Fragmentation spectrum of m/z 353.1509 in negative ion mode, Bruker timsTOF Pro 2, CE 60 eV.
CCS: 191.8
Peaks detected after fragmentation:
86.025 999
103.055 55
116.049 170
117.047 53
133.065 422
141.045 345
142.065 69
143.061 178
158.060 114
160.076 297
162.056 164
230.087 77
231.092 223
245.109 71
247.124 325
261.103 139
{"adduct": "[M-H]-", "neutral_mass": "354.1580", "precursor_ion": "C20H21N2O4-", "fragments": "141.045 C9H5N2-, 133.065 C9H9O-, 86.025 C3H4NO2-", "formula": "C20H22N2O4", "rdbe": "11", "groups": "amide; methoxy; carbamate; benzene ring", "smiles": "COCC(C)(NC(=O)c1cccc(N2CCOC2=O)c1)c1ccccc1"}
